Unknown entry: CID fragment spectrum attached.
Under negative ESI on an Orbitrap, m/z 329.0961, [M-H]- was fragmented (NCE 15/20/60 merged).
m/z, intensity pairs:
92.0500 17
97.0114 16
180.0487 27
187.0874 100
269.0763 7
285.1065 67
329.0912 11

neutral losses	CO2 (carbon dioxide) to 285.1065
formula	C17H18N2O3S
smiles	CN(Cc1ccsc1C(=O)O)C1CCN(c2ccccc2)C1=O
